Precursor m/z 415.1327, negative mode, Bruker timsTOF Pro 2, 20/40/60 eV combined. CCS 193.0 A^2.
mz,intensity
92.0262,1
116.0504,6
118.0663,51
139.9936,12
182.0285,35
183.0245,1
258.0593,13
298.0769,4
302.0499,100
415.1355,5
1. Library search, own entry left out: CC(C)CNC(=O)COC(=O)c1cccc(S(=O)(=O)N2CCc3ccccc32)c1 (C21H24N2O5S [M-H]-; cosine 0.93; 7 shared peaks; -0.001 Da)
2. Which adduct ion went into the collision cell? [M-H]-
3. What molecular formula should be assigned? C21H24N2O5S
4. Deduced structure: CC(C)(C)NC(=O)COC(=O)c1cccc(S(=O)(=O)N2CCc3ccccc32)c1
5. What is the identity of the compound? (tert-butylcarbamoyl)methyl 3-(2,3-dihydro-1H-indole-1-sulfonyl)benzoate
